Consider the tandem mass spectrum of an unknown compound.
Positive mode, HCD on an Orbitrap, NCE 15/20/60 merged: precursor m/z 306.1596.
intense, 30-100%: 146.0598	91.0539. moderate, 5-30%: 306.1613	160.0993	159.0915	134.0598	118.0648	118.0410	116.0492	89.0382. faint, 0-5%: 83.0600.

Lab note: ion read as [M+H]+, so M = 306.1596 - 1.0073 = 305.1523 Da.
Candidates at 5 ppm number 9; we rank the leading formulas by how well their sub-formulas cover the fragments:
C19H19N3O -1.6 ppm, 100%
C12H16FN9 +3.5 ppm, 49%
C9H17F2N9O -0.3 ppm, 42%
C14H19F4N3 +2.7 ppm, 30%
The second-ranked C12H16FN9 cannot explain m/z 146.0598, whereas C19H19N3O assigns it as C9H8NO+.
Most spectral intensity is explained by C19H19N3O; it sits at -1.6 ppm with RDBE 12.
Sub-formulas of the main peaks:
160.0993 C10H12N2+, loss of C9H8NO
159.0915 C10H11N2+, loss of C9H9NO
146.0598 C9H8NO+, loss of C10H12N2
134.0598 C8H8NO+, loss of C11H12N2
118.0648 C8H8N+, loss of C11H12N2O
116.0492 C8H6N+, loss of C11H14N2O
91.0539 C7H7+, loss of C12H13N3O; benzyl/tropylium
Final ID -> COc1ccccc1C(C#N)N1N=C(C)CC1c1ccccc1 | C19H19N3O
